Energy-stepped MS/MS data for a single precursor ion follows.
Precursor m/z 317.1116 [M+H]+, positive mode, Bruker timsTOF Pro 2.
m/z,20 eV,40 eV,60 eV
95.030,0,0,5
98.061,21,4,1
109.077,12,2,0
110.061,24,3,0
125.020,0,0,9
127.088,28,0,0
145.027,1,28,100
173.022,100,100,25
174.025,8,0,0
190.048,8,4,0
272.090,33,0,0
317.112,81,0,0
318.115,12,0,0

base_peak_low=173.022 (C8H4F3O+); base_peak_high=145.027 (C7H4F3+)
{"fragments": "272.090 C13H13F3NO2+; 173.022 C8H4F3O+; 145.027 C7H4F3+; 127.088 C6H11N2O+; 98.061 C5H8NO+", "formula": "C14H15F3N2O3", "smiles": "NC(=O)C1(O)CCN(C(=O)c2ccc(F)c(C(F)F)c2)CC1"}
